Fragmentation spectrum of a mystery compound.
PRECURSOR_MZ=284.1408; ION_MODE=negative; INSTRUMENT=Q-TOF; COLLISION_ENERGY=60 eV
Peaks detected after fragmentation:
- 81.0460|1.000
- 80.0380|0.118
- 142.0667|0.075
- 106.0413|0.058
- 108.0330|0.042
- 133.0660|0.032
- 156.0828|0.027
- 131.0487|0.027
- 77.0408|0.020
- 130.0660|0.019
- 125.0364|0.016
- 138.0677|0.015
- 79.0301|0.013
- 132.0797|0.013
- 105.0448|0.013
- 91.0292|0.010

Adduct [M-H]- -> M = 284.1408 + 1.0073 = 285.1481 Da
Tolerance 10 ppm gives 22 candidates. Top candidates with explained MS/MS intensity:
C16H19N3O2 +1.2 ppm, 100%
C13H20FN3O3 -2.8 ppm, 93%
C9H16FN9O +6.6 ppm, 99%
C14H18F3N3 +9.8 ppm, 95%
Chosen: C16H19N3O2. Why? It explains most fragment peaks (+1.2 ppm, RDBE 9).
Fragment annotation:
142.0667 C10H8N-, loss of C6H10N2O2
133.0660 C9H9O-, loss of C7H9N3O
108.0330 C5H4N2O-, loss of C11H14NO
106.0413 C5H4N3-, loss of C11H14O2
81.0460 C4H5N2-, loss of C12H13NO2
80.0380 C4H4N2-, loss of C12H14NO2
Top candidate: 2-methyl-4-(5-methyl-1H-imidazole-4-carbonyl)-2-phenylmorpholine, C16H19N3O2, SMILES c1(C)[nH]cnc1C(=O)N1CCOC(C)(c2ccccc2)C1
Configuration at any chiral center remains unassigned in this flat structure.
